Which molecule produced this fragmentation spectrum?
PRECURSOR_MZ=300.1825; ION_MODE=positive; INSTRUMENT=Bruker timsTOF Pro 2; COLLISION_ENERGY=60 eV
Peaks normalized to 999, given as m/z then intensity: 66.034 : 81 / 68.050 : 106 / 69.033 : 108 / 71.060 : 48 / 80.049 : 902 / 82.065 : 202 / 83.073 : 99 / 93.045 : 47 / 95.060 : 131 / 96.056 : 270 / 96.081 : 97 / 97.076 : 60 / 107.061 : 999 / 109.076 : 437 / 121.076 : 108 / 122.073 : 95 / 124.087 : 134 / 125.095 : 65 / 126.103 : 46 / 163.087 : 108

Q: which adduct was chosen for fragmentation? [M+H]+. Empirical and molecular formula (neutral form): C16H21N5O. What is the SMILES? Cc1cnc(CN2CCCC(c3noc(C4CC4)n3)C2)cn1. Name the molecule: 2-{[3-(5-cyclopropyl-1,2,4-oxadiazol-3-yl)piperidin-1-yl]methyl}-5-methylpyrazine.
